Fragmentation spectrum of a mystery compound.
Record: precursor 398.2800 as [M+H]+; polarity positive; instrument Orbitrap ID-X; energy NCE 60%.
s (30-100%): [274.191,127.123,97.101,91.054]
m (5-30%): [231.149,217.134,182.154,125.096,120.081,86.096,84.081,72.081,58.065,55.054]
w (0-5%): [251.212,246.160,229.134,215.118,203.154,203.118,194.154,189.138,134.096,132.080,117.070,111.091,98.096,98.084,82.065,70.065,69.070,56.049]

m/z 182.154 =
C11H20NO+
Anything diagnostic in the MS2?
91.054 = benzyl/tropylium
Top-ranked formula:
C24H35N3O2
Proposed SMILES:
O=C(CC1CCCCC1)N1CCCN(C2CCN(Cc3ccccc3)C2=O)CC1
